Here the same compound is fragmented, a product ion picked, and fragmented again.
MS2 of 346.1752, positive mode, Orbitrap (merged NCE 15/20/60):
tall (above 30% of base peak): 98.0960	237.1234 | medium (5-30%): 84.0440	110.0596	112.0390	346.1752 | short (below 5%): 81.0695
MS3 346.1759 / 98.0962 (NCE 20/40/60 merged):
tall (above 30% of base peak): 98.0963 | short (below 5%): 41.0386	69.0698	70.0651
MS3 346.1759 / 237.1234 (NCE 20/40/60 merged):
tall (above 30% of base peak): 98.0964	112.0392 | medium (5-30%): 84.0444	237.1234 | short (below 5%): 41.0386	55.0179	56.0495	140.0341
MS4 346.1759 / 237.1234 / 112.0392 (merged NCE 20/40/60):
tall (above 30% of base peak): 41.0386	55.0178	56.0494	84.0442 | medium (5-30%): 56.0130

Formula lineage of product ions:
C18H24N3O4+, minus C12H12N2O4 gives C6H12N+
C18H24N3O4+, minus C6H7NO gives C12H17N2O3+, minus C7H11NO gives C5H6NO2+
How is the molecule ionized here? [M+H]+. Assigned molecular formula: C18H23N3O4. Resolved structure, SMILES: Cc1cccnc1OCC1CCN(C(=O)CN2C(=O)CCC2=O)CC1.
